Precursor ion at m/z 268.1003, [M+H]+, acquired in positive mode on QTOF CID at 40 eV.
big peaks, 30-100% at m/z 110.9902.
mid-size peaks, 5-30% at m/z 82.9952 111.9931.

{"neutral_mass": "267.0929", "formula": "C13H17NO3S", "fragments": "110.9902 C5H3OS+, 82.9952 C4H3S+", "smiles": "O=C(O)CCC1CCCN(C(=O)c2ccsc2)C1"}
